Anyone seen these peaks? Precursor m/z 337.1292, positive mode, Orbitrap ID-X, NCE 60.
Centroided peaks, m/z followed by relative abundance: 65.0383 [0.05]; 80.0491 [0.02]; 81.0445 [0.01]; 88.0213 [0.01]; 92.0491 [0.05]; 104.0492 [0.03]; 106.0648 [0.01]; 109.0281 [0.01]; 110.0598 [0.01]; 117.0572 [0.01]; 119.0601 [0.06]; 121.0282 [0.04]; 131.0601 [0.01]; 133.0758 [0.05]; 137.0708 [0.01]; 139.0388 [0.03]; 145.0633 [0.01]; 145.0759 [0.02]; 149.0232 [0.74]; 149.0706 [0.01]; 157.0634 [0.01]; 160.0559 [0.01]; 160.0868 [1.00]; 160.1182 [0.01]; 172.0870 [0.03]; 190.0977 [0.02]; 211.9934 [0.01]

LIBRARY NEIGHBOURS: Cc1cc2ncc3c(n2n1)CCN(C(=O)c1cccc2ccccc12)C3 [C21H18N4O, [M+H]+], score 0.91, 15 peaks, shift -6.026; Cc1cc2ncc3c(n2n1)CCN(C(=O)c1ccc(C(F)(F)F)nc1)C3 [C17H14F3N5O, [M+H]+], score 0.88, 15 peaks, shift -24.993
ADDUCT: [M+H]+
FORMULA: C18H16N4O3
FRAGMENTS: 172.0870 C10H10N3+, 160.0868 C9H10N3+, 149.0232 C8H5O3+, 121.0282 C7H5O2+, 92.0491 C6H6N+, 65.0383 C5H5+
SMILES: Cc1cc2ncc3c(n2n1)CCN(C(=O)c1ccc2c(c1)OCO2)C3
